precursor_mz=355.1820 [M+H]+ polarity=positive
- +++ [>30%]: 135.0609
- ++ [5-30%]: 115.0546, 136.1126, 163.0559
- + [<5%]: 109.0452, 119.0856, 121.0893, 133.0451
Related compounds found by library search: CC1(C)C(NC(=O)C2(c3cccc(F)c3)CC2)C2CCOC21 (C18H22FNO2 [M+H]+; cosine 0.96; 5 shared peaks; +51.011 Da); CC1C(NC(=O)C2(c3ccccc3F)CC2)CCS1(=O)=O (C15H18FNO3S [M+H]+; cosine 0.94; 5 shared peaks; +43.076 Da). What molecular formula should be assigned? C21H23FN2O2. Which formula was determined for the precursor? C21H24FN2O2+. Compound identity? 2-{[1-(4-fluorophenyl)cyclopropyl]formamido}-N-(2,4,6-trimethylphenyl)acetamide. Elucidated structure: c1cc(F)ccc1C1(C(=O)NCC(=O)Nc2c(C)cc(C)cc2C)CC1. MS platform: Bruker timsTOF Pro 2. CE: 40 eV. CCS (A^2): 187.5.
